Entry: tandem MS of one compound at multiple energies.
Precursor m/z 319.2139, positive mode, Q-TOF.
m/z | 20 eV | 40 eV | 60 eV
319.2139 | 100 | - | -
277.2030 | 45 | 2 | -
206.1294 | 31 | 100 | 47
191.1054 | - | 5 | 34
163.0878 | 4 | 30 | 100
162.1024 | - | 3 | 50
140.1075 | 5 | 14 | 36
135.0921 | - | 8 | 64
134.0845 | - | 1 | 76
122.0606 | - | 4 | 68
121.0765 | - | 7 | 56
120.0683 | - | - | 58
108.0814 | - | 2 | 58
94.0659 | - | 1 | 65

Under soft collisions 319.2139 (C17H27N4O2+) leads; under hard collisions 163.0878 (C9H11N2O+) leads.
ADDUCT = [M+H]+
FRAGMENTS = 277.2030 C15H25N4O+; 206.1294 C11H16N3O+; 163.0878 C9H11N2O+; 162.1024 C9H12N3+; 140.1075 C8H14NO+; 135.0921 C8H11N2+; 134.0845 C8H10N2+; 122.0606 C7H8NO+
FORMULA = C17H26N4O2
SMILES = CC(=O)N1CCN(C(=O)c2cnc(C(C)(C)C)nc2)C(C)(C)C1
